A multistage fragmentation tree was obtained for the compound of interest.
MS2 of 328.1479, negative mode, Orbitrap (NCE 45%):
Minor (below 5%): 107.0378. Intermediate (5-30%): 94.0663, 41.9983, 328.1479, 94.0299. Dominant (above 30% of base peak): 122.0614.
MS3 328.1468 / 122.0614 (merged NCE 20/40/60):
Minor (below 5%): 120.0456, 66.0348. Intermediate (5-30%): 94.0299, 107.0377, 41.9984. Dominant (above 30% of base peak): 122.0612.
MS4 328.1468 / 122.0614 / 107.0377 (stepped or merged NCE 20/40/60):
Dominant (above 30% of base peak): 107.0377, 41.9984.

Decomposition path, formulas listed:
C18H19FN3O2-, minus C11H11FN2O gives C7H8NO-, minus CH3 gives C6H5NO-
ADDUCT: [M-H]-
FORMULA: C18H20FN3O2
SMILES: C1(NC(=O)c2cc(CC)[nH]c(=O)c2)CCN(c2ccccc2F)C1
